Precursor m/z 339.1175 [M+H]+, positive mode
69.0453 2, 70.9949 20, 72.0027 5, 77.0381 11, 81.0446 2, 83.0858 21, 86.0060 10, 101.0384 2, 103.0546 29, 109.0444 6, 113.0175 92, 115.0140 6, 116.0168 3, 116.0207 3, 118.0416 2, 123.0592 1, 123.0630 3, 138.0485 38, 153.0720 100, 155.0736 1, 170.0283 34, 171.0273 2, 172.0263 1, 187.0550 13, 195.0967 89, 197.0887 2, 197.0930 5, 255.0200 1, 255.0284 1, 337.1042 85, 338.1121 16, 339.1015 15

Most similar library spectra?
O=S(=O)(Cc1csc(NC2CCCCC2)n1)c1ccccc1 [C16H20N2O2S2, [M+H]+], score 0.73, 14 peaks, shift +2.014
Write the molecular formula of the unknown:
C16H19FN2O3S
Write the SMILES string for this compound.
COc1ccc(F)cc1C(C)NC(=O)CCn1c(C)csc1=O
Assigned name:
N-[1-(5-fluoro-2-methoxyphenyl)ethyl]-3-(4-methyl-2-oxo-2,3-dihydro-1,3-thiazol-3-yl)propanamide
Instrument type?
Bruker timsTOF Pro 2
Energy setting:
20/40/60 eV combined
CCS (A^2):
179.9
